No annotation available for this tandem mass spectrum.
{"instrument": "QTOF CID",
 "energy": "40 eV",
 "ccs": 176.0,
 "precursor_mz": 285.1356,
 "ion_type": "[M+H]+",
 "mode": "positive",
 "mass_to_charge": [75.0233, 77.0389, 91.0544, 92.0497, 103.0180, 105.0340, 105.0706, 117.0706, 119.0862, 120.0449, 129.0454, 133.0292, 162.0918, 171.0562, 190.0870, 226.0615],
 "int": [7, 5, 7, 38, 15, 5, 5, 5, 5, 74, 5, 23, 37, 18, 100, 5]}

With [M+H]+ as the ion type, we get M = 285.1356 - 1.0073 = 284.1283.
Formula: C15H16N4O2, +3.5 ppm, RDBE 10 (one of 26 candidates at 10 ppm).
Explained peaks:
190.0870 C11H12NO2+, loss of C4H5N3
171.0562 C10H7N2O+, loss of C5H10N2O
162.0918 C10H12NO+, loss of C5H5N3O
133.0292 C8H5O2+, loss of C7H12N4
120.0449 C7H6NO+, loss of C8H11N3O
103.0180 C7H3O+, loss of C8H14N4O
92.0497 C6H6N+, loss of C9H11N3O2
The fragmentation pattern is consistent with CCCNC(=O)c1cccc(C(=O)Nc2cnccn2)c1, formula C15H16N4O2.
